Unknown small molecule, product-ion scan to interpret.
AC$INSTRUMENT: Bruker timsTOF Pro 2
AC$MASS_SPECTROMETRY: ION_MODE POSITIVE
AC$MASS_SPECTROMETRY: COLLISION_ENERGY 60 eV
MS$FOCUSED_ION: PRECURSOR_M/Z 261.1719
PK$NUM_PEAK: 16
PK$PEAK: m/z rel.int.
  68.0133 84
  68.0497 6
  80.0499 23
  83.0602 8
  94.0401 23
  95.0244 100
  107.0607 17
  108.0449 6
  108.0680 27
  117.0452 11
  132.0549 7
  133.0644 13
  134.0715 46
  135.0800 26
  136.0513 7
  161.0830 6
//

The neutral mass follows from [M+H]+ as 261.1719 - 1.0073 = 260.1646 Da.
The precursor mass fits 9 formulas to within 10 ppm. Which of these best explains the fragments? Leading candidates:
C11H21FN4O2 -0.9 ppm, 36%
C12H25N2O2P -2.8 ppm, 40%
C14H20N4O +3.5 ppm, 100%
C7H17FN10 +9.4 ppm, 57%
C11H24N4OS -9.5 ppm, 36%
m/z 136.0513 -> C6H6N3O+ (from C14H20N4O); no match within C7H17FN10.
Of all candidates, C14H20N4O explains the product ions best (+3.5 ppm, RDBE 7).
Working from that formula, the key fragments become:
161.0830 C8H9N4+, loss of C6H12O
136.0513 C6H6N3O+, loss of C8H15N
134.0715 C7H8N3+, loss of C7H13NO
132.0549 C7H6N3+, loss of C7H15NO
117.0452 C7H5N2+, loss of C7H16N2O
108.0449 C6H6NO+, loss of C8H15N3
94.0401 C4H4N3+, loss of C10H17NO
80.0499 C5H6N+, loss of C9H15N3O
68.0497 C4H6N+, loss of C10H15N3O
Compound: 4-amino-N,2-dicyclopropyl-N-(propan-2-yl)pyrimidine-5-carboxamide. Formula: C14H20N4O. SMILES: CC(C)N(C(=O)c1cnc(C2CC2)nc1N)C1CC1.
